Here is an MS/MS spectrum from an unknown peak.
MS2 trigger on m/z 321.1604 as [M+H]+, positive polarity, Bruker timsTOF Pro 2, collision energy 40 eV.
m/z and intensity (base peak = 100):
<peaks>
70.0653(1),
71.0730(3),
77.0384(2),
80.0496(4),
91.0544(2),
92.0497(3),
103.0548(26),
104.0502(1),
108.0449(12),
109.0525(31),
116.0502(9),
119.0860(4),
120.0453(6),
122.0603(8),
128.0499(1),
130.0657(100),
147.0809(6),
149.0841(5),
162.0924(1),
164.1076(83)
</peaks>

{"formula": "C20H20N2O2", "groups": "amide, nitrile, benzene ring", "name": "4-[3-(2,2-dimethyl-3,4-dihydro-2H-1,4-benzoxazin-4-yl)-3-oxopropyl]benzonitrile", "smiles": "CC1(C)CN(C(=O)CCc2ccc(C#N)cc2)c2ccccc2O1"}
